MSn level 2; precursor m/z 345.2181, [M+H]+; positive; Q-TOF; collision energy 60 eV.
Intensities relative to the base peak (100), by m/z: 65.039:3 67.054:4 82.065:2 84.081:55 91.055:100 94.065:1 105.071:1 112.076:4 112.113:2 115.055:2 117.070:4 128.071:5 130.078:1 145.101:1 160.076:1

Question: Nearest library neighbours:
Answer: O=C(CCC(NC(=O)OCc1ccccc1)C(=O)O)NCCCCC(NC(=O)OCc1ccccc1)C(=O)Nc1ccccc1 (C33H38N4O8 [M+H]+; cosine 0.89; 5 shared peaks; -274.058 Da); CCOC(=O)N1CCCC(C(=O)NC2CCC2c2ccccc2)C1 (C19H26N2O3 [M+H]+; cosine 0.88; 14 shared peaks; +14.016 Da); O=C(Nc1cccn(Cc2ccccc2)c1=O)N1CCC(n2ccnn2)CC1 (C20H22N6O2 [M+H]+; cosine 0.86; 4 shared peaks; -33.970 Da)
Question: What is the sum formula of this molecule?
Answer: C20H28N2O3
Question: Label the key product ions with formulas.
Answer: 128.071 C6H10NO2+, 117.070 C9H9+, 112.076 C6H10NO+, 91.055 C7H7+, 84.081 C5H10N+, 67.054 C5H7+
Question: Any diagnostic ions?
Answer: 84.081 = tetrahydropyridinium (piperidine type)
Question: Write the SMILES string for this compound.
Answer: C1CCC1(CNC(=O)C1CCCN(C(=O)OCC)C1)c1ccccc1
Question: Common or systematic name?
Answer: ethyl 3-{[(1-phenylcyclobutyl)methyl]carbamoyl}piperidine-1-carboxylate
